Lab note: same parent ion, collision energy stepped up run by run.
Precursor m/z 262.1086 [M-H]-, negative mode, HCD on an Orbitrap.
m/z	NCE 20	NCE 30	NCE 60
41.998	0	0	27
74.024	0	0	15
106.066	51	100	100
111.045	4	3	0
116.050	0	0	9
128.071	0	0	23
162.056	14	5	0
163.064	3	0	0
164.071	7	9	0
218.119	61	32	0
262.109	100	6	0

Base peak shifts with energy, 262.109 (C14H16NO4-) first, then 106.066 (C7H8N-) at the top of the ramp.
MS2 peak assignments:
218.119 C13H16NO2-; 162.056 C9H8NO2-; 128.071 C6H10NO2-; 106.066 C7H8N-; 74.024 C2H4NO2-; 41.998 CNO-
Suggest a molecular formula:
C14H17NO4
Candidate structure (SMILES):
Cc1ccc(C(=O)O)cc1NC(=O)COCC1CC1
Common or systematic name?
3-[2-(cyclopropylmethoxy)acetamido]-4-methylbenzoic acid
